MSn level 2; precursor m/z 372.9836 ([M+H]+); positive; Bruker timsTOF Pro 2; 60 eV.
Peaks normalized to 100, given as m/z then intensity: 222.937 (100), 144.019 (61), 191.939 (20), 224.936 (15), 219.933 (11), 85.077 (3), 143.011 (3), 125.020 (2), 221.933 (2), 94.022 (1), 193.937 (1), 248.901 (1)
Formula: C11H12BrF3N2O2S
Smiles: NC1CCN(S(=O)(=O)c2ccc(Br)cc2C(F)(F)F)C1
Name: (3R)-1-[4-bromo-2-(trifluoromethyl)benzenesulfonyl]pyrrolidin-3-amine
